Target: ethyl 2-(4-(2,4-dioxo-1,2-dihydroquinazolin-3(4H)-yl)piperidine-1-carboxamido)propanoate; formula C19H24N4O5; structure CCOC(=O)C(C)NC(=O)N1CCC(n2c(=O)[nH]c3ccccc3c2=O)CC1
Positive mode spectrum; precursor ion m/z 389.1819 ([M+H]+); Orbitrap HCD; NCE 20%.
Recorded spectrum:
strong (>30%): 272.103 [C14H14N3O3+] 246.124 [C13H16N3O2+]
medium (5-30%): 290.114 343.140 [C17H19N4O4+] 315.145 [C16H19N4O3+] 389.182 [C19H25N4O5+]
weak (<5%): 163.050 [C8H7N2O2+] 230.093 [C12H12N3O2+] 229.097 [C13H13N2O2+]
